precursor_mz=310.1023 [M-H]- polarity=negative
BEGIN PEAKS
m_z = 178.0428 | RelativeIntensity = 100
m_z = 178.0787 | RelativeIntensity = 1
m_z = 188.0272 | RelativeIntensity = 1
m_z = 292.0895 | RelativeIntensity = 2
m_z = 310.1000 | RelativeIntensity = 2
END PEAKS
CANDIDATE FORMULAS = C17H17N3OS (+1.1 ppm), C14H18FN3O2S (-2.6 ppm), C15H19FNO3P (+3.0 ppm), C6H17ClF3N7O2 (+3.7 ppm), C14H15F6N (-4.2 ppm); 19 CHNOPSFCl formulas within 5 ppm
FORMULA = C17H17N3OS
NAME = N-[2-METHYL-5-(1H-PYRAZOL-5-YL)THIOPHEN-3-YL]-3-PHENYLPROPANAMIDE
SMILES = Cc1sc(-c2ccn[nH]2)cc1NC(=O)CCc1ccccc1
INSTRUMENT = Orbitrap ID-X
COLLISION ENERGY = 30% (normalized)
